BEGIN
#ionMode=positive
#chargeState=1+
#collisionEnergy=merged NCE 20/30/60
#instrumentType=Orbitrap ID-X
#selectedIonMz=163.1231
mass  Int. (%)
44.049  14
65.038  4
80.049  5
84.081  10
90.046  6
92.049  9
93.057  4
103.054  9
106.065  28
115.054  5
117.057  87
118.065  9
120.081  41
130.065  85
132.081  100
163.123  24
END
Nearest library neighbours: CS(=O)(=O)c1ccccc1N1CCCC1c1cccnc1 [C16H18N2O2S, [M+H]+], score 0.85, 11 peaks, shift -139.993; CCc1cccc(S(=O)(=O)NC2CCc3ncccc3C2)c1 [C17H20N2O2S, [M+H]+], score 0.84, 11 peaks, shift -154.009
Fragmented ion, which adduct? [M+H]+
Exact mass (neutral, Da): 162.1157
Neutral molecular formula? C10H14N2
Natural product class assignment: Alkaloids; Nicotinic acid alkaloids; Pyridine alkaloids
SMILES: C(=CCCNC)c1cccnc1
Library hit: Metanicotine
Has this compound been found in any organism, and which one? Duboisia hopwoodii
